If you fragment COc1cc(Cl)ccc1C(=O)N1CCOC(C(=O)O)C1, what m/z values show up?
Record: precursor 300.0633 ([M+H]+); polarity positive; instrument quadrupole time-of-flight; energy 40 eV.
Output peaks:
m/e,intensity,annotation
111.0002,0.103,C6H4Cl+
113.0161,0.024,C6H6Cl+
125.9871,0.089,C6H3ClO+
153.9826,0.041,C7H3ClO2+
169.0059,1.000,C8H6ClO2+
CCS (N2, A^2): 162.5
